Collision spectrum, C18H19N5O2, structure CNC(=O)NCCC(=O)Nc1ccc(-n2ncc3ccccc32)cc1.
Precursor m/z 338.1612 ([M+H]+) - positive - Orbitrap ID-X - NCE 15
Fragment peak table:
129.0658 [95] [C5H9N2O2+] 210.1026 [44] [C13H12N3+] 281.1398 [100] [C16H17N4O+] 307.1190 [32] [C17H15N4O2+] 338.1606 [4] [C18H20N5O2+]
